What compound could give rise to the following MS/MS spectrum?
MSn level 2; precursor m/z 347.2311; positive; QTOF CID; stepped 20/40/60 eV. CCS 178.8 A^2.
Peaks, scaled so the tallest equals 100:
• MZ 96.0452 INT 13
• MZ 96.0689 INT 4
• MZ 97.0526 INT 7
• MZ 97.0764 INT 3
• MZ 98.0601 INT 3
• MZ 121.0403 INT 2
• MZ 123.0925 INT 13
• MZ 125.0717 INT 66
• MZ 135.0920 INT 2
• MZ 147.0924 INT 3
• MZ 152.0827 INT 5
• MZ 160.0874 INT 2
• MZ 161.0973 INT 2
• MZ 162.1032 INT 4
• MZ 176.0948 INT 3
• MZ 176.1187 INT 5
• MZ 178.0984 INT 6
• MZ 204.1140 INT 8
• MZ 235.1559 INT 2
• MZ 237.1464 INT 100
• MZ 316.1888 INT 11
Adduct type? [M+H]+. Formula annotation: C16H26N8O. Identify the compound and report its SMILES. CCCn1nnnc1CNC1CC(=O)N(C)C1c1c(C)nn(C)c1C.
